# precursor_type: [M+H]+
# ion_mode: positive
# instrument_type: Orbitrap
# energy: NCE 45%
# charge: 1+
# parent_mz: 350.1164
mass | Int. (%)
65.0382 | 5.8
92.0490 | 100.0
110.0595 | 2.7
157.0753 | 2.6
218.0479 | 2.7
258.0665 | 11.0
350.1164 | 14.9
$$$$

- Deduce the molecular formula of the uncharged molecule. C19H16ClN5
- Proposed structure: Cc1cc(NCc2cccnc2)n2ncc(-c3ccc(Cl)cc3)c2n1
